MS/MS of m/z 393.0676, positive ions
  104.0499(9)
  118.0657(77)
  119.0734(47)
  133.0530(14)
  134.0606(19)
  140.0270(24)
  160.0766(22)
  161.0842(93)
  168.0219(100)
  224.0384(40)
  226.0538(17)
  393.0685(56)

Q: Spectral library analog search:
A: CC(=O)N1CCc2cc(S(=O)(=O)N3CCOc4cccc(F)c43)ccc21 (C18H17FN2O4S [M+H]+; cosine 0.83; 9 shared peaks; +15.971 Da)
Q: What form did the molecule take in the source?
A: [M+H]+
Q: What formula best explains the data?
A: C18H17ClN2O4S
Q: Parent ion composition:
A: C18H18ClN2O4S+
Q: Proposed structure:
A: N1(C(C)=O)CCc2cc(S(=O)(=O)N3CCOc4c(Cl)cccc43)ccc21
Q: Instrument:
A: Bruker timsTOF Pro 2
Q: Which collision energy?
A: 20/40/60 eV combined
Q: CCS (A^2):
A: 188.6
